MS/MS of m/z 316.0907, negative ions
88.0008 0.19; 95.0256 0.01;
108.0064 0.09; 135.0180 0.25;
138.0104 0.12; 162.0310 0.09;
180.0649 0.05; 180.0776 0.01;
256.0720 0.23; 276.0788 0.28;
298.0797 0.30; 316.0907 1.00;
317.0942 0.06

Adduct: [M-H]-
Formula: C13H14F3N3O3
Fragments: 298.0797 C13H11F3N3O2-, 276.0788 C13H11FN3O3-, 256.0720 C13H10N3O3-, 138.0104 C5HFN3O-, 135.0180 C4H2F3N2-
Name: rac-(1R,5R,6S)-6-[4-(trifluoromethyl)-1H-pyrazole-5-amido]bicyclo[3.2.0]heptane-3-carboxylic acid
Smiles: O=C(NC1CC2CC(C(=O)O)CC21)c1[nH]ncc1C(F)(F)F
Instrument: Bruker timsTOF Pro 2
Collision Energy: 20/40/60 eV combined
Ccs: 173.3
